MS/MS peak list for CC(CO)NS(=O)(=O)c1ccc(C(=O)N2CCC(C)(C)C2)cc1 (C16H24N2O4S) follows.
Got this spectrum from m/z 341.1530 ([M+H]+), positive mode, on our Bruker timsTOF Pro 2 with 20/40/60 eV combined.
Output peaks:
strong (>30%): 341.1535
medium (5-30%): 284.0978 283.1124 266.0852 202.1235 187.1001 184.9911 184.0077 174.1286 146.0607 118.0656 104.0261
Ion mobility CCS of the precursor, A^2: 187.9
